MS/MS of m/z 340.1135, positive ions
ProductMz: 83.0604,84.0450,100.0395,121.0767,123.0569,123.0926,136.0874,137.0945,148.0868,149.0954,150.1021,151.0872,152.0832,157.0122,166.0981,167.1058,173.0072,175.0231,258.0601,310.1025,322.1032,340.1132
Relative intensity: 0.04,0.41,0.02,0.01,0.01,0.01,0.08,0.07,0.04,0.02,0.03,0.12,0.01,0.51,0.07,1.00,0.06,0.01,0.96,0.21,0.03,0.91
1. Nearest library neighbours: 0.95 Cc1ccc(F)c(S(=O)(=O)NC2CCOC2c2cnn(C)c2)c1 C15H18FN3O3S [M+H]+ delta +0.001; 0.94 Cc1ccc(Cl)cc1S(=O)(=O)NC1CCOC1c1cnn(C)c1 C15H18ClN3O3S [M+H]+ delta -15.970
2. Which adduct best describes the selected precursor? [M+H]+
3. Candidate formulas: C23H14FNO (+0.8 ppm), C15H18FN3O3S (+2.8 ppm), C10H16F3N7OS (-7.9 ppm); 75 CHNOPSFCl formulas within 10 ppm
4. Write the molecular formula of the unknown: C15H18FN3O3S
5. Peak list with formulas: 310.1025 C14H17FN3O2S+, 258.0601 C11H13FNO3S+, 157.0122 C7H6FOS+, 136.0874 C7H10N3+, 84.0450 C4H6NO+
6. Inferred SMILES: Cc1ccc(S(=O)(=O)NC2CCOC2c2cnn(C)c2)c(F)c1
7. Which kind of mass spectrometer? Bruker timsTOF Pro 2
8. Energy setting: 20 eV
9. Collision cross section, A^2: 176.2
